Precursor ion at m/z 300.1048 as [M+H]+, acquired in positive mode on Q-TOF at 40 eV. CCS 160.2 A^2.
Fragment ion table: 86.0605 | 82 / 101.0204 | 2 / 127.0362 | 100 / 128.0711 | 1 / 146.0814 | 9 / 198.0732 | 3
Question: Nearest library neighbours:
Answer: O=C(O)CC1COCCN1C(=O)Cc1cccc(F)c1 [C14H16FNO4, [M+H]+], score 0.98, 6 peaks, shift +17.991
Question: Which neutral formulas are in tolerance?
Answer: C14H15F2NO4 (+2.0 ppm), C10H17N7S2 (-3.9 ppm), C11H22ClNO4S (+5.7 ppm), C13H13N7S (+7.4 ppm), C7H18FN7OS2 (-7.7 ppm); 38 CHNOPSFCl formulas within 10 ppm
Question: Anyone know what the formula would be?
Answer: C14H15F2NO4
Question: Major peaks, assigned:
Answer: 198.0732 C10H10F2NO+; 146.0814 C6H12NO3+; 127.0362 C7H5F2+; 86.0605 C4H8NO+
Question: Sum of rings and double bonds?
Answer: 7
Question: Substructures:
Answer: carboxylic acid, amide, benzene ring, morpholine, aryl fluoride
Question: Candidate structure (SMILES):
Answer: O=C(O)CC1COCCN1C(=O)Cc1cccc(F)c1F
